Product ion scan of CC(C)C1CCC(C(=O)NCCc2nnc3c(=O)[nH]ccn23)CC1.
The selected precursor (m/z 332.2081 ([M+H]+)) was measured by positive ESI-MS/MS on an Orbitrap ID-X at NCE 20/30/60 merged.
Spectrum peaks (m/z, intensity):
data = [(55.0542,3),(57.0698,3),(69.0698,16),(82.0399,22),(83.0854,4),(110.0349,4),(111.0427,11),(125.1324,3),(151.0615,16),(163.0616,49),(180.0881,100),(332.2080,16)]
